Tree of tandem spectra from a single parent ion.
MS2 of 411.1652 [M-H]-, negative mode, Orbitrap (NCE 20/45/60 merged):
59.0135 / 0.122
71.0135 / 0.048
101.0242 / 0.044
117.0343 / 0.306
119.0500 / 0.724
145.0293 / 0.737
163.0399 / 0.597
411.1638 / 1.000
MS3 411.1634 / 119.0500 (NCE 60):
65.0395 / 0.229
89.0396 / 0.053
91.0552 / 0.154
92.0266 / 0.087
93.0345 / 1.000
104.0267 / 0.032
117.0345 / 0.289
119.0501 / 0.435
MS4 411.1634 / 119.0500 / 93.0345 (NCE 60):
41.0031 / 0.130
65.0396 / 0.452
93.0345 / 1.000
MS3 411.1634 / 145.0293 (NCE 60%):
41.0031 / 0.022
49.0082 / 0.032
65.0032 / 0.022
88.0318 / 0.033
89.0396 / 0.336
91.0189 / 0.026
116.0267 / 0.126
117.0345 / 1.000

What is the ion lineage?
C20H27O9-, minus C12H20O8 gives C8H7O-, minus C2H2 gives C6H5O-
C20H27O9-, minus C11H22O7 gives C9H5O2-
Q: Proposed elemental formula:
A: C20H28O9
Q: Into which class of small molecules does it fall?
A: Fatty Acyls / Fatty acyl glycosides
Q: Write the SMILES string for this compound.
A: CC(CC(C)OC1OC(CO)C(O)C(O)C1O)OC(=O)C=Cc1ccc(O)cc1
Q: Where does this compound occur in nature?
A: Vaccinium myrtillus
